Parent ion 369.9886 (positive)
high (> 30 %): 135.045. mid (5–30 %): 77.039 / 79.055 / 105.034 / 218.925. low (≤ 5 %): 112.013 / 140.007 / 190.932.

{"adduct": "[M+H]+", "formula": "C15H10BrF2NO3", "fragments": "218.925 C7H2BrF2O+; 79.055 C6H7+; 77.039 C6H5+", "groups": "amide; benzene ring; aryl fluoride; aryl bromide", "smiles": "O=C(NCc1ccc2c(c1)OCO2)c1c(F)cc(Br)cc1F", "instrument": "Bruker timsTOF Pro 2", "collision_energy": "60 eV", "ccs": "250.2"}
